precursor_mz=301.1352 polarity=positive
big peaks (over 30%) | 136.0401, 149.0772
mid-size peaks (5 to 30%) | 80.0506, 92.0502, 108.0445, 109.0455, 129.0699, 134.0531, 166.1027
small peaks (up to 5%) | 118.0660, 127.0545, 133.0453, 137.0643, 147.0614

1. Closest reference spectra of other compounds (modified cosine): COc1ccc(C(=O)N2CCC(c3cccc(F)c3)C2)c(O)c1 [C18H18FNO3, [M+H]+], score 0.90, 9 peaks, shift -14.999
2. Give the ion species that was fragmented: [M+H]+
3. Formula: C17H17FN2O2
4. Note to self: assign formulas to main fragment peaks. 166.1027 C10H13FN+; 149.0772 C10H10F+; 147.0614 C10H8F+; 136.0401 C7H6NO2+; 134.0531 C9H7F+; 129.0699 C10H9+; 109.0455 C7H6F+; 108.0445 C6H6NO+
5. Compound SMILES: Cc1cc(=O)c(C(=O)N2CCc3ccc(F)cc3C2C)c[nH]1
6. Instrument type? Bruker timsTOF Pro 2
7. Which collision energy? 40 eV
8. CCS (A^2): 170.6
